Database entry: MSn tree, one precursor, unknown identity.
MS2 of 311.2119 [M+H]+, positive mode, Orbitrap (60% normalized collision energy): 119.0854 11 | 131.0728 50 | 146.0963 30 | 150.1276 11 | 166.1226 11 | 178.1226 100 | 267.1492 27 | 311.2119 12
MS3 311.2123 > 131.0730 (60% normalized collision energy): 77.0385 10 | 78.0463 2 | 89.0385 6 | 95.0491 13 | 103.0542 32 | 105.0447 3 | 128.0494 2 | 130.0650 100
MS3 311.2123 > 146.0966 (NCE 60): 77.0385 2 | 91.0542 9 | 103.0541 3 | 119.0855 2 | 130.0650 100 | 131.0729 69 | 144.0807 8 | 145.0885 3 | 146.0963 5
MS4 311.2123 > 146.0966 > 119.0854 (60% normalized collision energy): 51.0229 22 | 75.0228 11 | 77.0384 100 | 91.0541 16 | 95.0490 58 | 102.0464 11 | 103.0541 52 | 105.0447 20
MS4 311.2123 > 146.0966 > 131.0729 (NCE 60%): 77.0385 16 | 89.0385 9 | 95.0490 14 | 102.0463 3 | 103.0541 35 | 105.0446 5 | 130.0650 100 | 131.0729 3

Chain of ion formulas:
C20H27N2O+ -(C11H18NO)-> C9H9N+
C20H27N2O+ -(C10H15NO)-> C10H12N+ -(CHN)-> C9H11+
C20H27N2O+ -(C10H15NO)-> C10H12N+ -(CH3)-> C9H9N+
Formula: C20H26N2O
Smiles: CCN(CC)c1ccc(C=Nc2c(C)cc(C)cc2C)c(O)c1
